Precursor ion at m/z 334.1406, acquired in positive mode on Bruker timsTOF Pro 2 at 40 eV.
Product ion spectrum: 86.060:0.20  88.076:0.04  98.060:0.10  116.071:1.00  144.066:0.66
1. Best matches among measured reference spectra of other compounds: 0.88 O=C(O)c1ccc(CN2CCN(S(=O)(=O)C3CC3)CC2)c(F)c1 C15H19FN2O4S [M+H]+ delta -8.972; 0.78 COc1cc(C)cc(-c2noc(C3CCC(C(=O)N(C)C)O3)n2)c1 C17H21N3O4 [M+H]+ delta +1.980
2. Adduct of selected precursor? [M+H]+
3. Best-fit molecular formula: C16H19N3O5
4. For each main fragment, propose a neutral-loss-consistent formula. 144.066 C6H10NO3+; 116.071 C5H10NO2+; 98.060 C5H8NO+; 88.076 C4H10NO+; 86.060 C4H8NO+
5. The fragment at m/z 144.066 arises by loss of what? C10H10N2O2
6. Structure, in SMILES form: COc1cc(-c2noc(CN3CCOCC3C(=O)O)n2)ccc1C
